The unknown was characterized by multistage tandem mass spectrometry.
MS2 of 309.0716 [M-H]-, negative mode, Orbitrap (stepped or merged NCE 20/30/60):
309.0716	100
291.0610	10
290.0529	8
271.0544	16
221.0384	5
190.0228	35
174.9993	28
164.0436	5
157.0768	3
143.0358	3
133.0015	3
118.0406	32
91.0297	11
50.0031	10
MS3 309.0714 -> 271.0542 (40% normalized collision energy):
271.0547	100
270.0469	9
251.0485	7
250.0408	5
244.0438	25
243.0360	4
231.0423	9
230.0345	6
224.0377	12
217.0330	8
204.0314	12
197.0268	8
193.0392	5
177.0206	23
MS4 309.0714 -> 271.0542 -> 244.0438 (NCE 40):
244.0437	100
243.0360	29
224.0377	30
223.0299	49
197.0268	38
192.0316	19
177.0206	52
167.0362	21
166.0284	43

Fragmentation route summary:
C12H8F3N6O- -(FH3O)-> C12H5F2N6- -(CHN)-> C11H4F2N5-
Question: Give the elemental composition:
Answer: C12H9F3N6O
Question: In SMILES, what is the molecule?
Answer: C(=O)(Nc1cn(C)nc1C(F)(F)F)c1ccc2nncn2c1
